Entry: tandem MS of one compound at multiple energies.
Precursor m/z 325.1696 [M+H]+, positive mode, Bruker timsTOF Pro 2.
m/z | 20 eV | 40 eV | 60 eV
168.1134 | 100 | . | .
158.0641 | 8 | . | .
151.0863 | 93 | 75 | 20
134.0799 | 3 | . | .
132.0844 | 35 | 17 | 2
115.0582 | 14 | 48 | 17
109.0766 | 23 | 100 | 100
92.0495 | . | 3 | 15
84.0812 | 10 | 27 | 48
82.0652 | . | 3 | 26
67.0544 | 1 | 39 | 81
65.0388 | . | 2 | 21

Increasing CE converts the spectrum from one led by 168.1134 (C8H14N3O+) to one led by 109.0766 (C6H9N2+).
Which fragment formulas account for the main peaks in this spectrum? 168.1134 C8H14N3O+; 151.0863 C8H11N2O+; 132.0844 C6H14NS+; 115.0582 C6H11S+; 109.0766 C6H9N2+; 92.0495 C6H6N+; 84.0812 C5H10N+; 82.0652 C5H8N+
Chemical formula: C15H24N4O2S
Molecular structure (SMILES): CSC1CCCC1NC(=O)NC1(c2noc(C)n2)CCCC1
Q: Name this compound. 1-[1-(5-methyl-1,2,4-oxadiazol-3-yl)cyclopentyl]-3-[2-(methylsulfanyl)cyclopentyl]urea
